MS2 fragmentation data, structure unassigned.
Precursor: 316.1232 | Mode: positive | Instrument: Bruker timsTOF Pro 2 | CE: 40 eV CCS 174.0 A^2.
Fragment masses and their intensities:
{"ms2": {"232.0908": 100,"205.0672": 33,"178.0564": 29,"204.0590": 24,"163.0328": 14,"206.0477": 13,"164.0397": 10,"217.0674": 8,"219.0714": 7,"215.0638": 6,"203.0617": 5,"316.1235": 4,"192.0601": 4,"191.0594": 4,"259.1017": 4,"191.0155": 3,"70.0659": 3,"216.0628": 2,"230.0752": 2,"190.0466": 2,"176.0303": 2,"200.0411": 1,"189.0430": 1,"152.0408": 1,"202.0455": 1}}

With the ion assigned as [M+H]+, the free molecule has mass 316.1232 - 1.0073 = 315.1159.
Within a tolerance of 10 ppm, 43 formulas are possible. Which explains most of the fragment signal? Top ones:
C15H17N5OS +1.7 ppm, 90%
C14H19ClFN3O2 +3.0 ppm, 85%
C13H22N3O2PS -3.5 ppm, 88%
C13H19FN3O3P +3.5 ppm, 88%
Parsimony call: C15H17N5OS (+1.7 ppm, RDBE 10) beats C13H22N3O2PS, which covers the fragments equally but needs more heteroatom kinds.
Observed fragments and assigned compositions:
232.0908 C12H14N3S+, loss of C3H4N2O
215.0638 C12H11N2S+, loss of C3H7N3O
204.0590 C10H10N3S+, loss of C5H8N2O
164.0397 C8H8N2S+, loss of C7H10N3O
163.0328 C8H7N2S+, loss of C7H11N3O
Fragment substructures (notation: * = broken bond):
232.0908 *C1CCCN1c1ncnc2sc(CC)cc12
164.0397 *c1ncnc2sc(CC)cc12
163.0328 *c1ncnc2sc(CC)cc12
Correct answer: CCc1cc2c(N3CCCC3c3nc(C)no3)ncnc2s1 with formula C15H17N5OS
Remember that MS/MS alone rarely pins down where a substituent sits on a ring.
